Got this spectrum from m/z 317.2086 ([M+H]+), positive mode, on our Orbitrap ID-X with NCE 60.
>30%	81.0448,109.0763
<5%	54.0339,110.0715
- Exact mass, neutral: 316.2012
- Proposed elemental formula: C16H24N6O
- Identify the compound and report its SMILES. C1(OC)CC(c2nnc3n2CCC3)N(Cc2cnn(CC)c2)C1
